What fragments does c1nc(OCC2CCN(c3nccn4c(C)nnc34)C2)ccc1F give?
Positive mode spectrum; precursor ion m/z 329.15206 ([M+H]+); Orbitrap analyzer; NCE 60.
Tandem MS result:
Big peaks: 121.05049 [C5H5N4+], 162.07711 [C7H8N5+], 135.06616 [C6H7N4+], 188.09284 [C9H10N5+], 94.03958
Mid-size peaks: 147.06617 [C7H7N4+], 175.09768 [C9H11N4+], 216.12435 [C11H14N5+], 82.06475 [C5H8N+], 134.05832 [C6H6N4+], 67.05385 [C5H7+], 158.07093, 160.07407 [C8H8N4+], 150.07710 [C6H8N5+], 109.05054, 67.02876, 114.03463 [C5H5FNO+], 112.05011, 133.05050 [C6H5N4+]
Small peaks: 55.05398 [C4H7+]
